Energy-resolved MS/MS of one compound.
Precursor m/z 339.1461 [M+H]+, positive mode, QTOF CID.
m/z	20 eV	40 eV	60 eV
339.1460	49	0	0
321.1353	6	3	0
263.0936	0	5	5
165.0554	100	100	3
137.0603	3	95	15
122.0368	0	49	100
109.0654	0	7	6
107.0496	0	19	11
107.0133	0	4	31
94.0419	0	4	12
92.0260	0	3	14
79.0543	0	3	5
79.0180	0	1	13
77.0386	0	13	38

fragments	165.0554 C9H9O3+; 137.0603 C8H9O2+; 107.0496 C7H7O+; 77.0386 C6H5+
formula	C18H18N4O3
smiles	COc1cc(OC)cc(C(=O)Nc2ccccc2-c2nncn2C)c1
